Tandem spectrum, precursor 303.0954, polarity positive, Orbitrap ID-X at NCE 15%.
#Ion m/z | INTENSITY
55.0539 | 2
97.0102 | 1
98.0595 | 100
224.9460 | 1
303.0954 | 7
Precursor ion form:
[M+H]+
Q: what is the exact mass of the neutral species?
302.0878
Predicted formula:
C13H13F3N2O3
Annotate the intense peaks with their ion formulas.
98.0595 C5H8NO+
List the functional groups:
urea, benzene ring, pyrrolidine, trifluoromethyl
Suggested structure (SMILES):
O=C(NC1(C(F)(F)F)Oc2ccccc2O1)N1CCCC1
